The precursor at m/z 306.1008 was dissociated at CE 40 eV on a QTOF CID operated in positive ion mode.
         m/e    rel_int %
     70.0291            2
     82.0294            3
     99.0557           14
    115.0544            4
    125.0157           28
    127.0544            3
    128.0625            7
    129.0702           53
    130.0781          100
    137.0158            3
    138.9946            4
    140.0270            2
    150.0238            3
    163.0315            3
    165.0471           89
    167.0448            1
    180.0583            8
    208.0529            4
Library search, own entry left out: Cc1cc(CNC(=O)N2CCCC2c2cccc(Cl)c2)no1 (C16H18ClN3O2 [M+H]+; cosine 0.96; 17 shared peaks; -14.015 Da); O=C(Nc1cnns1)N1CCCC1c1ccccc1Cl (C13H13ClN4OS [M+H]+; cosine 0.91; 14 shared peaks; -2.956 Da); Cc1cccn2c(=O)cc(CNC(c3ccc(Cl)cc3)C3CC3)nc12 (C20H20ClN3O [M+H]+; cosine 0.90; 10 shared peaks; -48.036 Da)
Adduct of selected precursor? [M+H]+
Which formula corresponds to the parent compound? C15H16ClN3O2
Note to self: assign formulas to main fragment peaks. 165.0471 C10H10Cl+, 130.0781 C10H10+, 129.0702 C10H9+
m/z 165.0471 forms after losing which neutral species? C5H7N3O2
Are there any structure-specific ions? 125.0157 = chlorobenzyl
Give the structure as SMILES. O=C(NCc1ccon1)N1CCCC1c1cccc(Cl)c1
